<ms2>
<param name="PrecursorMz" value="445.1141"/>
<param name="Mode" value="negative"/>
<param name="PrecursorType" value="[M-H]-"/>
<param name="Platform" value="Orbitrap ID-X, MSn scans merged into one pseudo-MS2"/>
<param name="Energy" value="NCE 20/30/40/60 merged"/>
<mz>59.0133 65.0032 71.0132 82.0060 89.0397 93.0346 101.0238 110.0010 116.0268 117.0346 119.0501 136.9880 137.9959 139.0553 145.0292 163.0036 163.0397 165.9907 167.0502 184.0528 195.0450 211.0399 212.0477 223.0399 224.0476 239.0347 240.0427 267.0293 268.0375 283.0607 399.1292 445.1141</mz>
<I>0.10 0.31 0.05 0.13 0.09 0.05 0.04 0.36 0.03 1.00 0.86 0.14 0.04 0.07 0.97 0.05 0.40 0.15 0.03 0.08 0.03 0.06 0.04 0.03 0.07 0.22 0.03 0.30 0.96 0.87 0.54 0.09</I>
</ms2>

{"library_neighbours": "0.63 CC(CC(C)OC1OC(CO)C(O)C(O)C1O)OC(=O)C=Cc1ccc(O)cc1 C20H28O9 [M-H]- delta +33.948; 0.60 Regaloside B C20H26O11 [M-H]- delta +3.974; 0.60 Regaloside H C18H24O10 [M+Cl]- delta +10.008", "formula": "C22H22O10", "rdbe": "12", "class": "Flavonoids", "groups": "phenol, alcohol, methoxy, glycoside, benzene ring", "smiles": "c1ccccc1-c1cc(=O)c2c(O)c(OC)c(OC3OC(CO)C(O)C(O)C3O)cc2o1", "name": "Oroxylin 7-O-glucoside"}
